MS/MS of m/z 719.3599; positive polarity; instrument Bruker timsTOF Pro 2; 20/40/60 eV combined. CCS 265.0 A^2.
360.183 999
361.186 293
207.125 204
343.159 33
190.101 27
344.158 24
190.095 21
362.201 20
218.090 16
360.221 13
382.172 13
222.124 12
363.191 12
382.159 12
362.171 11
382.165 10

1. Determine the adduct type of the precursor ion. [2M+H]+
2. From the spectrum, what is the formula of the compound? C18H22FN5O2
3. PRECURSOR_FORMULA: C36H45F2N10O4+
4. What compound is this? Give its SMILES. Cn1cc(C2CN(CC(=O)NCc3ccccc3F)CC2C(N)=O)cn1
